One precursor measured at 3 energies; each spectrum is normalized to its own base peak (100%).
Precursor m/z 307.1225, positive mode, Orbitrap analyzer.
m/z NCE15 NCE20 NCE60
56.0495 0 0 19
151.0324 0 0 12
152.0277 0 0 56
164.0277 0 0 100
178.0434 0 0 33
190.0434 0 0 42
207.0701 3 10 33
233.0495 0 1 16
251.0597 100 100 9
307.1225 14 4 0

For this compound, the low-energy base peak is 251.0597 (C10H11N4O2S+) and the high-energy base peak is 164.0277 (C7H6N3S+).
Adduct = [M+H]+
Fragments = 251.0597 C10H11N4O2S+, 233.0495 C10H9N4OS+, 207.0701 C9H11N4S+, 190.0434 C9H8N3S+, 178.0434 C8H8N3S+, 164.0277 C7H6N3S+, 152.0277 C6H6N3S+, 56.0495 C3H6N+
Formula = C14H18N4O2S
Smiles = CC(C)(C)OC(=O)NC1CN(c2ncnc3ccsc23)C1
